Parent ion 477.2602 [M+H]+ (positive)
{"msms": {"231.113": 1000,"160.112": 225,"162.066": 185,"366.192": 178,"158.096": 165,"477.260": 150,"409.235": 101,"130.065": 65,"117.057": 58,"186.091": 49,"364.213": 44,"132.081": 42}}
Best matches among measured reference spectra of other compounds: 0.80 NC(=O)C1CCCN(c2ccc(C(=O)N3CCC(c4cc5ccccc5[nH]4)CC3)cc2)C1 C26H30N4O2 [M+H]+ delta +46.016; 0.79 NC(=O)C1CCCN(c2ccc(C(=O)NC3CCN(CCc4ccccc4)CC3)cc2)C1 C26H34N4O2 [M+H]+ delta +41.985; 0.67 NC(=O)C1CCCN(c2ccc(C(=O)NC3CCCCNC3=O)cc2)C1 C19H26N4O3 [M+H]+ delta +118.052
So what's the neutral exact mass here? 476.2536
Based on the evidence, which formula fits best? C26H32N6O3
Give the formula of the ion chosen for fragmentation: C26H33N6O3+
Top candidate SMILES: C1CC1C(=O)N1CCN(c2ccc(NC(=O)c3ccc(N4CCCC(C(N)=O)C4)cc3)cn2)CC1
MS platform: Orbitrap ID-X, MSn scans merged into one pseudo-MS2
Which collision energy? NCE 20/40/45/60 merged
